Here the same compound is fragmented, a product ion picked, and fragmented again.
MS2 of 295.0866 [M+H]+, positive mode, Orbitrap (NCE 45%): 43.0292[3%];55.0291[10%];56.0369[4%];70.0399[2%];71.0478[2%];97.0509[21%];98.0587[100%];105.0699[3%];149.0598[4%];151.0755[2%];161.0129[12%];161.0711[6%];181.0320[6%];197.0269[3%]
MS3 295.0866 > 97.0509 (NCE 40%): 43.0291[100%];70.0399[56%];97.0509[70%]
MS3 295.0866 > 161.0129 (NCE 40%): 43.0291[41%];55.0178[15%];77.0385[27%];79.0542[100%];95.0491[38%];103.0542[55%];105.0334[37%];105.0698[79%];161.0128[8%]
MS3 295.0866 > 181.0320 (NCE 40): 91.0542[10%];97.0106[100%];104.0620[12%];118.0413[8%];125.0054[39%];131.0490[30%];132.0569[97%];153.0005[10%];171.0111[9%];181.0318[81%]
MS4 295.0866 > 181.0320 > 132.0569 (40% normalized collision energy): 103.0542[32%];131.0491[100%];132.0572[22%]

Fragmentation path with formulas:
C12H15N4O3S+ -(C9H10O3S)-> C3H5N4+
C12H15N4O3S+ -(C9H10O)-> C3H5N4O2S+
C12H15N4O3S+ -(C3H6N4O)-> C9H9O2S+ -(HOS)-> C9H8O+
1. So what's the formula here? C12H14N4O3S
2. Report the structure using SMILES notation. Cn1nncc1NS(=O)(=O)c1ccc2c(c1)CCCO2
